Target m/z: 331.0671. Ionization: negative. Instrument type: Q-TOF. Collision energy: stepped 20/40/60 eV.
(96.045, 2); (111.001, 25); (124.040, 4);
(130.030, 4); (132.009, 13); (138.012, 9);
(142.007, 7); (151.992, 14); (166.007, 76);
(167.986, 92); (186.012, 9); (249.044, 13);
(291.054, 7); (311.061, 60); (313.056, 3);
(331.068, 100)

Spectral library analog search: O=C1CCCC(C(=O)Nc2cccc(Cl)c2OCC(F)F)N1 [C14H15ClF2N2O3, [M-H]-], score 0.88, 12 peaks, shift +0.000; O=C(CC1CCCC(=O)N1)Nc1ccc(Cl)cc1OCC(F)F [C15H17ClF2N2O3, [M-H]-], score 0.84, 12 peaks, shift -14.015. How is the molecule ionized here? [M-H]-. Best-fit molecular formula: C14H15ClF2N2O3. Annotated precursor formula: C14H14ClF2N2O3-. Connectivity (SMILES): O=C1CCCC(C(=O)Nc2ccc(Cl)cc2OCC(F)F)N1.
